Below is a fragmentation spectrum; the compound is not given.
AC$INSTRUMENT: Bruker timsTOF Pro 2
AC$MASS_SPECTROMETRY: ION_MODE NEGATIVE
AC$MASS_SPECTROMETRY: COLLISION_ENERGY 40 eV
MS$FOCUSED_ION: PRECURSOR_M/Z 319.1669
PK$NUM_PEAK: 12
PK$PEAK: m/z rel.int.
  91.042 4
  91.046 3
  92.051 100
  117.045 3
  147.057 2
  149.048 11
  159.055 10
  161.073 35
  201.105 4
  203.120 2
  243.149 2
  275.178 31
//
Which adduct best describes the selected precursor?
[M-H]-
exact_mass_neutral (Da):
320.1736
Which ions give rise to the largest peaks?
275.178 C16H23N2O2-; 201.105 C12H13N2O-; 161.073 C9H9N2O-; 159.055 C9H7N2O-; 149.048 C8H7NO2-; 92.051 C6H6N-
Which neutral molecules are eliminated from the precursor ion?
CO2 (carbon dioxide) to 275.178
Anyone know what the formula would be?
C17H24N2O4
Index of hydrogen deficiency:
7
What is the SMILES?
CCCC1(COC)CCCN1C(=O)c1cc(C(=O)O)cnc1C
